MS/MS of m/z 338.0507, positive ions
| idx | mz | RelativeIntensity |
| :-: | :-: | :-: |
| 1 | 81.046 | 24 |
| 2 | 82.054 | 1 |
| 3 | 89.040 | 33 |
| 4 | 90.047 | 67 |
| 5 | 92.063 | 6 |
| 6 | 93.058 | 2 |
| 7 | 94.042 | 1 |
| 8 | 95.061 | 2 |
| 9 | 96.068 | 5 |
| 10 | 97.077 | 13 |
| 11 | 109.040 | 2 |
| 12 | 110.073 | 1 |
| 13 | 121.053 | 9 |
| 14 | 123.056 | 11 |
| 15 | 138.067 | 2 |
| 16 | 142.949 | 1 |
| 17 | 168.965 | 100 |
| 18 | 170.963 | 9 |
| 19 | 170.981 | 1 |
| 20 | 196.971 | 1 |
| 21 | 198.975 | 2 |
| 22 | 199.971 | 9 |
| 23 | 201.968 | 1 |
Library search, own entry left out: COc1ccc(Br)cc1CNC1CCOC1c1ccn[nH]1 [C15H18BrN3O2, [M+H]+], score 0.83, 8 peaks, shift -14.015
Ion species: [M+H]+
Which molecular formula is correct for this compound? C14H16BrN3O2
Structure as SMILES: COc1ccc(Br)cc1CNC(=O)c1cc(C)nn1C
MS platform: Bruker timsTOF Pro 2
CE: 60 eV
CCS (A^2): 177.3
